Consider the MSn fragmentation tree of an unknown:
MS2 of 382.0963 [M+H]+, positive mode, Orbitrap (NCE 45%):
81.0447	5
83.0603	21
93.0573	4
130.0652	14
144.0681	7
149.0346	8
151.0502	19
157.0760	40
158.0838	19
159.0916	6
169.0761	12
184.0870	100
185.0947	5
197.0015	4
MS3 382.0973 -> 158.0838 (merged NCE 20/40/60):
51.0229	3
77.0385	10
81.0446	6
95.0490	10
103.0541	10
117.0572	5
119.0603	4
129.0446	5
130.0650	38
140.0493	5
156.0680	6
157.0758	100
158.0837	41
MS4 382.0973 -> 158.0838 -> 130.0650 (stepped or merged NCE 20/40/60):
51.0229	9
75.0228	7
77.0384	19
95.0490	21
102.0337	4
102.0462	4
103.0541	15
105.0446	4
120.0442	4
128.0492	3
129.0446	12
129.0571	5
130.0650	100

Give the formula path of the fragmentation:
C18H16N5O3S+ -(C8H6N3O3S)-> C10H10N2+ -(CH2N)-> C9H8N+
Assigned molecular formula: C18H15N5O3S. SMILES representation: O=c1[nH]c2ccc(S(=O)(=O)N3Cc4cnn(-c5ccccc5)c4C3)cc2[nH]1.
